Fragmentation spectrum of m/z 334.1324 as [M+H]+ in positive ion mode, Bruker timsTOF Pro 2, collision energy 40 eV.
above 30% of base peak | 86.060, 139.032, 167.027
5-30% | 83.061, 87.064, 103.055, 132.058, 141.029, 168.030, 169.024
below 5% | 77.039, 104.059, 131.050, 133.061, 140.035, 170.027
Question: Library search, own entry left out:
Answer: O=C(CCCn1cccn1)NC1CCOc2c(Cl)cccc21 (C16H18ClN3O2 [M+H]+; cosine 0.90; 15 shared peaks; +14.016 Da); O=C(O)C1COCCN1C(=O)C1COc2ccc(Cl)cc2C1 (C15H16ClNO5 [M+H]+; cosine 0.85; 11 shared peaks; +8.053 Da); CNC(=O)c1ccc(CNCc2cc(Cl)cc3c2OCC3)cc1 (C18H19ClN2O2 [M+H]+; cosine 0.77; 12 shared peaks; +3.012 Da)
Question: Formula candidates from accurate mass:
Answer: C17H20ClN3O2 (+2.2 ppm), C23H15N3 (-4.4 ppm), C15H19ClF3N3 (+9.5 ppm); 59 CHNOPSFCl formulas within 10 ppm
Question: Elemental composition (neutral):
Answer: C17H20ClN3O2
Question: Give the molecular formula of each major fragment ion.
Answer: 167.027 C9H8ClO+, 139.032 C8H8Cl+, 103.055 C8H7+, 86.060 C4H8NO+, 83.061 C4H7N2+
Question: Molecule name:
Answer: N-(8-chloro-3,4-dihydro-2H-1-benzopyran-4-yl)-4-(2-methyl-1H-imidazol-1-yl)butanamide
Question: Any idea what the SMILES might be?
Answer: Cc1nccn1CCCC(=O)NC1CCOc2c(Cl)cccc21
